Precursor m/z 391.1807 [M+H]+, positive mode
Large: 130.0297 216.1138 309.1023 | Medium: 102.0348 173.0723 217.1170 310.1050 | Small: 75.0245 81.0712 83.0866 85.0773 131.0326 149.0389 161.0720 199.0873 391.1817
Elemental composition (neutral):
C19H26N4O3S
Formula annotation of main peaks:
309.1023 C13H17N4O3S+; 216.1138 C12H14N3O+; 130.0297 C8H4NO+
functional_groups:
amide; nitrile; sulfonamide; benzene ring; piperazine
Q: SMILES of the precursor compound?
S(=O)(=O)(N1CCN(C(=O)c2cccc(C#N)c2)CC1)N(C)C1CCCCC1
Which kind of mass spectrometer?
Bruker timsTOF Pro 2
CE:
stepped 20/40/60 eV
Collision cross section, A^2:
214.1
